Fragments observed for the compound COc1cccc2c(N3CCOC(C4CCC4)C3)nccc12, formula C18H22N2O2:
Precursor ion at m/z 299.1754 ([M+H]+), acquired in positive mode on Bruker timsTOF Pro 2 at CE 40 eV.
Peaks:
130.066=8 145.053=16 158.085=14 170.084=12 174.080=9
185.072=11 186.079=100 200.097=9 201.103=73 212.094=8
231.113=11 271.145=21
